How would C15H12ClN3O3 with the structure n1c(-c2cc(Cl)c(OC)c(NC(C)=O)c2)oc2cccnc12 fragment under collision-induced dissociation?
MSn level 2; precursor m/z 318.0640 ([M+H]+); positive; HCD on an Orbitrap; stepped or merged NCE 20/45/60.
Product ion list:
233.0355 3 | 234.0191 3 | 261.0298 52 | 286.0378 6 "C14H9ClN3O2+"
288.0171 47 "C13H7ClN3O3+" | 302.0328 4 "C14H9ClN3O3+" | 303.0405 11 "C14H10ClN3O3+" | 318.0638 100 "C15H13ClN3O3+"
